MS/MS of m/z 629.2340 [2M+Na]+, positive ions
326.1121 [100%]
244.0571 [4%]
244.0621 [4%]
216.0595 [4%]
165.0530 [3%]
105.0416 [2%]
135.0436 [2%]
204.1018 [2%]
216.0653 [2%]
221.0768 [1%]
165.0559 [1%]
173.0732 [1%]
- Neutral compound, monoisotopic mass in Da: 303.1219
- So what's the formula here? C15H17N3O4
- Groups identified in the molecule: amide; methoxy; benzene ring
- Assigned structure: COc1cccc(C(=O)NCc2nc(C3CC3)no2)c1OC
- Instrument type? Bruker timsTOF Pro 2
- CE: 60 eV
- Collision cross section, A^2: 244.7
